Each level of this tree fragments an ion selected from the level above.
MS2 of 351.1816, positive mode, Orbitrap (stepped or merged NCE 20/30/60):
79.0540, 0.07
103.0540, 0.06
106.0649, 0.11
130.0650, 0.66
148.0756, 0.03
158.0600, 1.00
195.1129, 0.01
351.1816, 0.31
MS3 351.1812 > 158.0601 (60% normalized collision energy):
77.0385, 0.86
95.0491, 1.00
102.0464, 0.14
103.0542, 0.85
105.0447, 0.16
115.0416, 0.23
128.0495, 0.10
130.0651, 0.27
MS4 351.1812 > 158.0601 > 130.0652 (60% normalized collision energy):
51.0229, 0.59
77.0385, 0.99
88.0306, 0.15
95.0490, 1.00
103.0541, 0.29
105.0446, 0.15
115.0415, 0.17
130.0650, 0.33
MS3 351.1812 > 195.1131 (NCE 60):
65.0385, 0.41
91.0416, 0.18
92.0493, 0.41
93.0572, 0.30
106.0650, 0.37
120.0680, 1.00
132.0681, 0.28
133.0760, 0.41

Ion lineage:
C20H23N4O2+ -(C10H15N3O)-> C10H8NO+ -(CO)-> C9H8N+
Adduct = [M+H]+
Formula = C20H22N4O2
Smiles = c1c(C)cc2ccc(C(=O)NCc3cccc(N4CCOCC4)n3)cn12
